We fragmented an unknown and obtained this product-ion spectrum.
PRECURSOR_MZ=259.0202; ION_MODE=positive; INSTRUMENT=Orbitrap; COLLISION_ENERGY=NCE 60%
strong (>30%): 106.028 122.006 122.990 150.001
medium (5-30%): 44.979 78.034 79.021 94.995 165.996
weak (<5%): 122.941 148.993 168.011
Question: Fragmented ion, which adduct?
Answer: [M+H]+
Question: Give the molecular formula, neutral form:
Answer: C9H10N2O3S2
Question: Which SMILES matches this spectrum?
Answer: CCOc1ccc2nc(S(N)(=O)=O)sc2c1
Question: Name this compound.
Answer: ethoxzolamide
